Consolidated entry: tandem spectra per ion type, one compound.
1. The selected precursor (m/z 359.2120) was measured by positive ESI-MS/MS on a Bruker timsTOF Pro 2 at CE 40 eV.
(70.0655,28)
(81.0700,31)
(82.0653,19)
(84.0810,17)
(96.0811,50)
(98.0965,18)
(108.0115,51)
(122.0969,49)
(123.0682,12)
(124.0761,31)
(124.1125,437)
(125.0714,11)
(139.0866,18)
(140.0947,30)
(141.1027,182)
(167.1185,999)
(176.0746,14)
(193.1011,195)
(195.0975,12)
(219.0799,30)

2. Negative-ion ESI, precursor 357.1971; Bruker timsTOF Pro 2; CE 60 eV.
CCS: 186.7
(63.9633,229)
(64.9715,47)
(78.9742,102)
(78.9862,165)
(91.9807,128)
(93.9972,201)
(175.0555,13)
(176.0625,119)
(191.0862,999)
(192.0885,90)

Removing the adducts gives 358.2047 from 359.2120 as [M+H]+, 358.2044 from 357.1971 as [M-H]-.
Q: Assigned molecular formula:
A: C16H30N4O3S
Q: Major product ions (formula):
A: from the [M-H]- precursor, 191.0862 C7H15N2O2S-; 93.9972 CH4NO2S-; 91.9807 CH2NO2S-; 78.9862 CH3O2S-; 63.9633 O2S-
Q: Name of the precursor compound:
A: N-(1-cyclopropylpiperidin-4-yl)-3-(methanesulfonamidomethyl)piperidine-1-carboxamide
Q: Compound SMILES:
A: CS(=O)(=O)NCC1CCCN(C(=O)NC2CCN(C3CC3)CC2)C1
